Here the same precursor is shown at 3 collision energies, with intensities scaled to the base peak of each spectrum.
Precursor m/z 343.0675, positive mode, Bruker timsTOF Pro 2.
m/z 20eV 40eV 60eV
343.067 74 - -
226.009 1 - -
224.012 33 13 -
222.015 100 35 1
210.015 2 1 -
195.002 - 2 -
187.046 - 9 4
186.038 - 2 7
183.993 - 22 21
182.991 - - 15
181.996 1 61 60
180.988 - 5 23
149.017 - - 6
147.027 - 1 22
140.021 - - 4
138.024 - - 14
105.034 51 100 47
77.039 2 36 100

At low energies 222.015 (C11H9ClNS+) dominates the spectrum; 77.039 (C6H5+) does so at high energies.
Which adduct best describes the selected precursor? [M+H]+. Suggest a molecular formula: C18H15ClN2OS. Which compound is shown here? N-{[4-(4-chlorophenyl)-5-methyl-1,3-thiazol-2-yl]methyl}benzamide. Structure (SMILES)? Cc1sc(CNC(=O)c2ccccc2)nc1-c1ccc(Cl)cc1.
